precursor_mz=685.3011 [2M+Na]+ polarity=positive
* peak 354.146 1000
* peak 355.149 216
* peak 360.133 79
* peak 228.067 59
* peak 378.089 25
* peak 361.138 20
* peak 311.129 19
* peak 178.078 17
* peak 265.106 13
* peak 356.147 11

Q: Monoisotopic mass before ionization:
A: 331.1557
Q: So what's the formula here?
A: C15H18FN7O
Q: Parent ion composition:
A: C30H36F2N14NaO2+
Q: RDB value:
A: 10
Q: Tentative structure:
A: Cc1nnnn1-c1cc(NCc2noc(CC(C)C)n2)ccc1F
Q: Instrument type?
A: Bruker timsTOF Pro 2
Q: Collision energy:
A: stepped 20/40/60 eV
Q: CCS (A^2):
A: 250.9
